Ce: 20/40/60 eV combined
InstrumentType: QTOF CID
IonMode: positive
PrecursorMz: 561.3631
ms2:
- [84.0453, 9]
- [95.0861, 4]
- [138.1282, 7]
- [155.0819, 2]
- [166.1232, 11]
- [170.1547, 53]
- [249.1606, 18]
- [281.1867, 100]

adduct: [2M+H]+
neutral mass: 280.1787
formula: C15H24N2O3
smiles: C(COC)N(CC1CC=CCC1)C(=O)C1CCC(=O)N1
